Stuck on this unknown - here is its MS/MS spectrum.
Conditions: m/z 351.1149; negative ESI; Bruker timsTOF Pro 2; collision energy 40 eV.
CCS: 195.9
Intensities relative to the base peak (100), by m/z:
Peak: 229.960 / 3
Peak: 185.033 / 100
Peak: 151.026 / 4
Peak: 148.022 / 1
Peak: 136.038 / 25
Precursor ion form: [M-H]-. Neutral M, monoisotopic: 352.1205. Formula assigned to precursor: C15H19N4O4S-. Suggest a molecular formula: C15H20N4O4S. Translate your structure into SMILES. CN(C)S(=O)(=O)c1cc(C(=O)N2CCCC(c3ccn[nH]3)C2)co1.
